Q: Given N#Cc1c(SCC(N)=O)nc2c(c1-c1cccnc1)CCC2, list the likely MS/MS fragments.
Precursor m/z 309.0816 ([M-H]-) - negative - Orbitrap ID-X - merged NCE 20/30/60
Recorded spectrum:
mz <- c(235.0986, 250.0446, 251.0524, 266.0755, 292.0549, 309.0808)
intensity <- c(78, 100, 26, 23, 19, 72)
